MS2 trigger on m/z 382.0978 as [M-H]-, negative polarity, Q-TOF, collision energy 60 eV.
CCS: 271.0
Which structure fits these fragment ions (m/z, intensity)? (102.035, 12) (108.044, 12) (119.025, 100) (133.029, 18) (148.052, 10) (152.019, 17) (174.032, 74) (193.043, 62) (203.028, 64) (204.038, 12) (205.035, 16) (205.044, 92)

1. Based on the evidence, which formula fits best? C18H17N5O3S
2. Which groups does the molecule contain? methoxy, pyridine, thiophene, pyrimidine
3. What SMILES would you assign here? COc1cc(-c2noc(CCc3nc(=O)c4c(C)c(C)sc4[nH]3)n2)ccn1
4. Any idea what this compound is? 2-{2-[3-(2-methoxypyridin-4-yl)-1,2,4-oxadiazol-5-yl]ethyl}-5,6-dimethyl-1H,4H-thieno[2,3-d]pyrimidin-4-one
